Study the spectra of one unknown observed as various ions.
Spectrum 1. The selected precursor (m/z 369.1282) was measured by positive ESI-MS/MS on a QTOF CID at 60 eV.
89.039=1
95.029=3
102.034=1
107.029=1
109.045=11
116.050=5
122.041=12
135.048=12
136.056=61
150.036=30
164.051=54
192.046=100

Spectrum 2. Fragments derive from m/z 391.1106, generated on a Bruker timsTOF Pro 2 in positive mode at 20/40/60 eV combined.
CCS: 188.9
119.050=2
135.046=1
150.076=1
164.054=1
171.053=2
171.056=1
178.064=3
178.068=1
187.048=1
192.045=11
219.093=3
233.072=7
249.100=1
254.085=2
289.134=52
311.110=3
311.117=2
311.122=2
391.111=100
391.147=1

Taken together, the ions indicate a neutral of 368.1209 from 369.1282 as [M+H]+; 368.1214 from 391.1106 as [M+Na]+.
formula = C17H21FN2O4S
fragments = from the [M+H]+ precursor, 192.046 C10H7FNO2+; 164.051 C9H7FNO+; 150.036 C8H5FNO+; 136.056 C8H7FN+; 122.041 C7H5FN+
smiles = O=S(C)(=O)CC(C)N(C(=O)c1cc2c(cc1F)NC(=O)CC2)C1CC1
